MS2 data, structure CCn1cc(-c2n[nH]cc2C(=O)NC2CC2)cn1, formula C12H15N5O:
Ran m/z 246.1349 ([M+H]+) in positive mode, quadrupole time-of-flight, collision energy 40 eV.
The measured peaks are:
105.045 : 92, 106.040 : 188, 134.035 : 417, 134.072 : 238, 143.035 : 187, 161.046 : 1000, 162.067 : 442, 189.077 : 395
